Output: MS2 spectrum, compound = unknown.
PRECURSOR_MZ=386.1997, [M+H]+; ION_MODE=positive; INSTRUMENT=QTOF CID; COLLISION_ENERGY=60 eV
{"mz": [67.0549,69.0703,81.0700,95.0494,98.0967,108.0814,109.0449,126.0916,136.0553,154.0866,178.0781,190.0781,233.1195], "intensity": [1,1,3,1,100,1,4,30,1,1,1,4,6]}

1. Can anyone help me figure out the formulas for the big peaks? 233.1195 C12H14FN4+, 126.0916 C7H12NO+, 98.0967 C6H12N+
2. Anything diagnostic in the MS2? 109.0449 = fluorobenzyl
3. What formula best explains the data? C20H24FN5O2
4. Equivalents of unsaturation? 11
5. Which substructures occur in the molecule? amide; lactam; benzene ring; aryl fluoride
6. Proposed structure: O=C1CCCCCN1CC(=O)N1CCn2c(Cc3cccc(F)c3)nnc2C1
